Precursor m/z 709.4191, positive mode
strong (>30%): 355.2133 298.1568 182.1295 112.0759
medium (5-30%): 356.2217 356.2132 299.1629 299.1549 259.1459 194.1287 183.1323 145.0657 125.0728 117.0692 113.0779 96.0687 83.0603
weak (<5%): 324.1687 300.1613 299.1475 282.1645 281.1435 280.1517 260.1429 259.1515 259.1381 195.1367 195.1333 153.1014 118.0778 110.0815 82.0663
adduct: [2M+H]+
formula: C20H26N4O2
precursor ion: C40H53N8O4+
fragments: 355.2133 C20H27N4O2+, 298.1568 C17H20N3O2+, 194.1287 C10H16N3O+, 182.1295 C9H16N3O+, 125.0728 C6H9N2O+, 112.0759 C6H10NO+, 96.0687 C5H8N2+, 83.0603 C4H7N2+
groups: amide, tertiary amine, benzene ring, morpholine, imidazole
smiles: CN1CCOC(CNC(=O)C2(c3ccccc3)CC2)C1c1cncn1C
instrument: Bruker timsTOF Pro 2
collision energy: 60 eV
ccs: 275.5
